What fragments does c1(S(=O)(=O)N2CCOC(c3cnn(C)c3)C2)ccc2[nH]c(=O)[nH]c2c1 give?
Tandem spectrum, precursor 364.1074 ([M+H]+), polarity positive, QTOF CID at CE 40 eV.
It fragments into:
|Product m/z|INTENSITY|
|---:|---:|
|83.062|67|
|95.061|131|
|105.045|143|
|107.061|164|
|109.077|139|
|111.057|76|
|119.061|58|
|121.076|92|
|125.072|109|
|133.040|863|
|136.087|999|
|149.035|321|
|150.103|64|
|167.105|339|
|168.114|292|
|197.002|155|
Collision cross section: 189.8
